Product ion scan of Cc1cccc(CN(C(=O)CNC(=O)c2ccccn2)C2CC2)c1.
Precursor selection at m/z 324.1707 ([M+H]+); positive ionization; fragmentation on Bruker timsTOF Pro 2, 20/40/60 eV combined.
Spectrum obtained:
267.1131:5 239.1185:8 166.0170:5 163.0508:14 162.1283:28 135.0557:26 106.0290:12 105.0702:100 103.0545:8 79.0545:8 78.0344:18 77.0389:11
Collision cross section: 179.3
